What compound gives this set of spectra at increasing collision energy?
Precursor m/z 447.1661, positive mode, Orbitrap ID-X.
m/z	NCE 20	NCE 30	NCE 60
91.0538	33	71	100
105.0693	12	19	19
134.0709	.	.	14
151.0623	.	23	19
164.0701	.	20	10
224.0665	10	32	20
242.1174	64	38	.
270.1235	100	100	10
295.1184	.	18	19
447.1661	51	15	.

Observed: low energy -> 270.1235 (C15H16N3O2+) base peak; high energy -> 91.0538 (C7H7+) base peak.
ADDUCT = [M+H]+
FRAGMENTS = 295.1184 C16H15N4O2+; 270.1235 C15H16N3O2+; 164.0701 C9H10NO2+; 134.0709 C7H8N3+; 91.0538 C7H7+
FORMULA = C24H22N4O5
SMILES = Cn1c(=O)c2cc(C(=O)Nc3ccc4c(c3)OCCO4)n(Cc3ccccc3)c2n(C)c1=O
